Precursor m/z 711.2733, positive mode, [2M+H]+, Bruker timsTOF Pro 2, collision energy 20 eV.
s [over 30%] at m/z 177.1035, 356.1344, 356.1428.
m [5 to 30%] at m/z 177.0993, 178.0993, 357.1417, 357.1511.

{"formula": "C19H18FN3O3", "name": "2-[(3-fluorophenyl)formamido]-N-[4-(2-oxopyrrolidin-1-yl)phenyl]acetamide", "smiles": "O=C(NCC(=O)Nc1ccc(N2CCCC2=O)cc1)c1cccc(F)c1"}
